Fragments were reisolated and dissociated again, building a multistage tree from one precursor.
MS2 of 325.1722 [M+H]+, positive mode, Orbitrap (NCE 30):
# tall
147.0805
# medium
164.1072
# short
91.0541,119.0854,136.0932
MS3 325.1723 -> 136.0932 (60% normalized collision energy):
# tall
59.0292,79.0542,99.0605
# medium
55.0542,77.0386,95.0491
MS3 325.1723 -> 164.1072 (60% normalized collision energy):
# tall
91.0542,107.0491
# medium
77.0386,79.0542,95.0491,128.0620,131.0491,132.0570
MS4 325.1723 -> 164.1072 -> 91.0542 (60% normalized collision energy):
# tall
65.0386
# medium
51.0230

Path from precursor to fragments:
C17H23F2N2O2+ -(C11H11NO2)-> C6H12F2N+
C17H23F2N2O2+ -(C7H9F2NO)-> C10H14NO+ -(C3H7NO)-> C7H7+
Formula	C17H22F2N2O2
Smiles	O=C(NCC1CCOc2ccccc21)NC1CCC(F)(F)CC1
